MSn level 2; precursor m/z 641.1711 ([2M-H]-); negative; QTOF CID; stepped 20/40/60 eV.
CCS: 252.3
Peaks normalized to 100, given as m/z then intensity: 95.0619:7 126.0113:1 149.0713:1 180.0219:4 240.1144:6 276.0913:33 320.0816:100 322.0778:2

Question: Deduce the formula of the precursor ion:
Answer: C30H31Cl2N6O6-
Question: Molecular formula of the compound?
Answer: C15H16ClN3O3
Question: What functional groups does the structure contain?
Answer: carboxylic acid; amide; benzene ring; pyrazole; aryl chloride
Question: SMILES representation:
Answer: Cc1cc(C)n(CCC(=O)Nc2cc(Cl)cc(C(=O)O)c2)n1
